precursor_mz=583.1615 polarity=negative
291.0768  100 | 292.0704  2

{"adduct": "[2M-H]-", "formula": "C12H13ClN6O", "precursor_ion": "C24H25Cl2N12O2-", "instrument": "Bruker timsTOF Pro 2", "collision_energy": "20 eV", "ccs": "272.1"}
